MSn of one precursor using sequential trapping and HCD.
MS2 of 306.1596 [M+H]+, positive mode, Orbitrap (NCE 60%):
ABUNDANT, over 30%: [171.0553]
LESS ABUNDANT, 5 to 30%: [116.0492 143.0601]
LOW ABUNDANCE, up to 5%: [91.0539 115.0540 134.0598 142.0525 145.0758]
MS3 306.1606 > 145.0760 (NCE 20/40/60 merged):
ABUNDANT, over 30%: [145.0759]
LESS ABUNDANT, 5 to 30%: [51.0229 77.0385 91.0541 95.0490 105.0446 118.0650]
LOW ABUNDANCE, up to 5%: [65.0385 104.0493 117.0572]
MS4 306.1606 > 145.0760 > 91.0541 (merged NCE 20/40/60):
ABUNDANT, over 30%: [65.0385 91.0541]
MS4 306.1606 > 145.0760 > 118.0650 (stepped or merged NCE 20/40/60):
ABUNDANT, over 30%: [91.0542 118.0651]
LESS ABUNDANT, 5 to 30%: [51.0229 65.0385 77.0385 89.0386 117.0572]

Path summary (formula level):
C19H20N3O+ -(C10H11NO)-> C9H9N2+ -(C2H2N2)-> C7H7+
C19H20N3O+ -(C10H11NO)-> C9H9N2+ -(CHN)-> C8H8N+
FORMULA: C19H19N3O
SMILES: CC(C)c1cccc(NC(=O)c2ccc(-n3cccn3)cc2)c1
NAME: N-(3-isopropylphenyl)-4-(1H-pyrazol-1-yl)benzamide
